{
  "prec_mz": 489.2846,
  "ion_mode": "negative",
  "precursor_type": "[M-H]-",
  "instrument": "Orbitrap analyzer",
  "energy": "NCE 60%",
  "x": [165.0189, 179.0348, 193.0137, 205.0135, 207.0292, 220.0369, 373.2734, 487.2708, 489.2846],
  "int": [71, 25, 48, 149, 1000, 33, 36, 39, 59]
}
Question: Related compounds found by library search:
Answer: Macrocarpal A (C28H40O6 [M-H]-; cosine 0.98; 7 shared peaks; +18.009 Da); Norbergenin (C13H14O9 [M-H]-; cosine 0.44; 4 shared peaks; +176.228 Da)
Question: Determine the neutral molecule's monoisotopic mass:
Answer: 490.2931
Question: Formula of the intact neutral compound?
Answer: C28H42O7
Question: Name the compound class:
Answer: Prenol lipids / Sesquiterpenoids
Question: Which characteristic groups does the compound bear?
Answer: aldehyde; phenol; alcohol; benzene ring
Question: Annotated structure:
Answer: CC(C)CC(c1c(O)c(C=O)c(O)c(C=O)c1O)C1CCC(C)(O)C2CC(C(C)(C)O)CCC12C
Question: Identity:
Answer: Macrocarpal J
